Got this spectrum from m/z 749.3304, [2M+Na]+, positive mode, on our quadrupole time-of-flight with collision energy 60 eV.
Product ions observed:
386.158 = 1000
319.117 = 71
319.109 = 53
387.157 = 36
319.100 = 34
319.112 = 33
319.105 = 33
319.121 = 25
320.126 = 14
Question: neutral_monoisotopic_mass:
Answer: 363.1695
Question: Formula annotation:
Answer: C20H21N5O2
Question: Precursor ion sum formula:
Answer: C40H42N10NaO4+
Question: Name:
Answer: N-ethyl-4-methyl-3-[4-(1-methyl-1H-1,2,4-triazol-3-yl)benzamido]benzamide
Question: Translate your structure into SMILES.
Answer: CCNC(=O)c1ccc(C)c(NC(=O)c2ccc(-c3ncn(C)n3)cc2)c1
